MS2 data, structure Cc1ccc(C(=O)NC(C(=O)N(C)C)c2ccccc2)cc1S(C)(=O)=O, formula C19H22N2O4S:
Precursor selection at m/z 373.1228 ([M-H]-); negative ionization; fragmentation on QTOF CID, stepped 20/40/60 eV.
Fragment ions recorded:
tall: [328.0655 [C17H14NO4S-]]
medium: [78.9860 [CH3O2S-], 204.0824 [C15H10N-], 205.0895, 221.0849, 249.0790 [C16H11NO2-], 284.0757 [C16H14NO2S-], 327.1157 [C18H19N2O2S-], 373.1227 [C19H21N2O4S-]]
short: [96.0099, 116.0512 [C8H6N-], 169.0339 [C8H9O2S-]]
